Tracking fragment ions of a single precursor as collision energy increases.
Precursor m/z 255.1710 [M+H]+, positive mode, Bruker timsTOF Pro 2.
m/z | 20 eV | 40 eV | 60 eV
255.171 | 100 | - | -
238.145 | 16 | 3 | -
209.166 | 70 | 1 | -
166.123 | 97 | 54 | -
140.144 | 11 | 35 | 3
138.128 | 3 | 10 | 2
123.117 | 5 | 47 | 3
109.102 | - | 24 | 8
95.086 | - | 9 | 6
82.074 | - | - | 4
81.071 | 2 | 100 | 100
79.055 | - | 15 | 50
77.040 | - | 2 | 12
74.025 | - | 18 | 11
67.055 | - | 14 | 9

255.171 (C13H23N2O3+) rules the low-energy spectrum, and 81.071 (C6H9+) rules the high-energy one.
Fragments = 238.145 C13H20NO3+; 209.166 C12H21N2O+; 166.123 C10H16NO+; 140.144 C9H18N+; 123.117 C9H15+; 109.102 C8H13+; 81.071 C6H9+; 79.055 C6H7+
Formula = C13H22N2O3
Smiles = C1C(C)N(C(=O)CC(N)C(=O)O)CC12CCCC2
Name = (2S)-2-amino-4-{3-methyl-2-azaspiro[4.4]nonan-2-yl}-4-oxobutanoic acid
